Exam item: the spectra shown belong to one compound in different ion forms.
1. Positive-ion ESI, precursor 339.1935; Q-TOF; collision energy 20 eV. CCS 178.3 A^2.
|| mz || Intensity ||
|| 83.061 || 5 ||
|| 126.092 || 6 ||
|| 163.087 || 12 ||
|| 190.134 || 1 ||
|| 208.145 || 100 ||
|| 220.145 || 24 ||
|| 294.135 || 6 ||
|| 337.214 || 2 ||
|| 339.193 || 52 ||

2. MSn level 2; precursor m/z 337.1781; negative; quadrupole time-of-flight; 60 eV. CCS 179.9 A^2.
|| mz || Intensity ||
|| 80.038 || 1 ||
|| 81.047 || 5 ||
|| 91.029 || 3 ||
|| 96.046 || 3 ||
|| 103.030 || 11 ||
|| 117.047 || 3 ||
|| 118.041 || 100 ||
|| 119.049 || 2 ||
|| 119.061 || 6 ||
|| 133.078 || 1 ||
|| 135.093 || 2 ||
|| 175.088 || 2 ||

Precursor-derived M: 338.1862 from 339.1935 as [M+H]+, 338.1854 from 337.1781 as [M-H]-.
{"formula": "C18H22N6O", "fragments": "from the [M+H]+ precursor, 294.135 C16H16N5O+; 220.145 C12H18N3O+; 208.145 C11H18N3O+; 163.087 C9H11N2O+; 126.092 C7H12NO+", "smiles": "CCN1C(=O)CCC(CNc2cccnc2C#N)C1c1nccn1C", "name": "3-({[(2S,3R)-1-ethyl-2-(1-methyl-1H-imidazol-2-yl)-6-oxopiperidin-3-yl]methyl}amino)pyridine-2-carbonitrile"}
